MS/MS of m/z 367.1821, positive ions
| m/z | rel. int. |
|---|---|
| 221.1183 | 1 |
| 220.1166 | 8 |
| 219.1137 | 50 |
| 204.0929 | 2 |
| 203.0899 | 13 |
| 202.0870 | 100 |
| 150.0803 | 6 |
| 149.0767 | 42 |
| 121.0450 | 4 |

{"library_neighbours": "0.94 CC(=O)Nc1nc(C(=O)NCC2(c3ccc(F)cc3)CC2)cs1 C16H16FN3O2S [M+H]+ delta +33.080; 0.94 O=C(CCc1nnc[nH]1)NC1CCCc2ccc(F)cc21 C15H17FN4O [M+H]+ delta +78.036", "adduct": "[M+H]+", "formula": "C22H23FN2O2", "smiles": "C(c1cccc(C(=O)NC2(c3ccc(F)cc3)CCC2)c1)N1CCCC1=O", "name": "N-[1-(4-fluorophenyl)cyclobutyl]-3-[(2-oxopyrrolidin-1-yl)methyl]benzamide", "instrument": "Bruker timsTOF Pro 2", "collision_energy": "20 eV", "ccs": "187.1"}
